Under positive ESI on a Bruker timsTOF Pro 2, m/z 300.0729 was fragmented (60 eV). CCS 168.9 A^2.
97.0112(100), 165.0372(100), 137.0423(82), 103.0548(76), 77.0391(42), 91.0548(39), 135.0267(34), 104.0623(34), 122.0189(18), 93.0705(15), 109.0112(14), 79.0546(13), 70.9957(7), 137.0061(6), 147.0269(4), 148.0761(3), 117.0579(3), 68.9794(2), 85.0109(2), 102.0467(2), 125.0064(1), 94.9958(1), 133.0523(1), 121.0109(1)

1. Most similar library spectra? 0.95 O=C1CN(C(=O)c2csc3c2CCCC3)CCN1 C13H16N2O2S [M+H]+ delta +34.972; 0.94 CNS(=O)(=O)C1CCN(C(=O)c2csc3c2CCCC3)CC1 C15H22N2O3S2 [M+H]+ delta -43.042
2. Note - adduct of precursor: [M+H]+
3. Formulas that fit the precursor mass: C6H14F4N3O4P (-0.6 ppm), C9H14FNO9 (+1.2 ppm), C13H17NO3S2 (+2.1 ppm), C14H10FN5S (+5.1 ppm); 42 CHNOPSFCl formulas within 10 ppm
4. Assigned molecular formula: C13H17NO3S2
5. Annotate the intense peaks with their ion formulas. 165.0372 C9H9OS+; 137.0423 C8H9S+; 137.0061 C7H5OS+; 135.0267 C8H7S+; 122.0189 C7H6S+; 109.0112 C6H5S+; 97.0112 C5H5S+; 70.9957 C3H3S+
6. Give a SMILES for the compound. O=C(NC1CCS(=O)(=O)C1)c1csc2c1CCCC2
7. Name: N-(1,1-dioxo-1lambda6-thiolan-3-yl)-4,5,6,7-tetrahydro-1-benzothiophene-3-carboxamide
